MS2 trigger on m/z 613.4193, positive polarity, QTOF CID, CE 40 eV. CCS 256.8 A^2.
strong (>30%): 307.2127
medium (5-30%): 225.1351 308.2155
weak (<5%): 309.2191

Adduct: [2M+H]+
Neutral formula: C16H26N4O2
Predicted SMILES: C1c2nnc(C(C)C)n2CCN1C(=O)COC1CCCCC1
